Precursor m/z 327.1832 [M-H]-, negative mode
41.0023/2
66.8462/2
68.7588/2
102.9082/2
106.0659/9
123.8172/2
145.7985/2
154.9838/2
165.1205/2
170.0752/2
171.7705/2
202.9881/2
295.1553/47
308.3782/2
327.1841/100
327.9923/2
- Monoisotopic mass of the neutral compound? 328.1899
- Possible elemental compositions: C9H26FN8O2P (+1.3 ppm), C18H24N4O2 (+1.7 ppm), C15H25FN4O3 (-1.8 ppm), C14H29FO7 (+2.3 ppm), C18H32OS2 (+3.1 ppm); 30 CHNOPSFCl formulas within 10 ppm
- Best-fit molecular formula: C18H24N4O2
- Propose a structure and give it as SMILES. COCCn1ncc2c1C(NC(=O)c1[nH]ccc1C1CC1)CCC2
- MS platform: Bruker timsTOF Pro 2
- Energy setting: stepped 20/40/60 eV
- CCS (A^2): 189.0
